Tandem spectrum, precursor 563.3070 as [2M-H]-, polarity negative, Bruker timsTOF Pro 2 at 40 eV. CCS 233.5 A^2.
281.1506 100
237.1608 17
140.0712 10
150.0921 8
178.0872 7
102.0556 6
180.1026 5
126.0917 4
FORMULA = C14H22N2O4
FRAGMENTS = 281.1506 C14H21N2O4-, 237.1608 C13H21N2O2-, 178.0872 C10H12NO2-, 150.0921 C9H12NO-, 140.0712 C7H10NO2-
SMILES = CCN(CC(=O)O)C(=O)C1CC(=O)N(C2CCCC2)C1
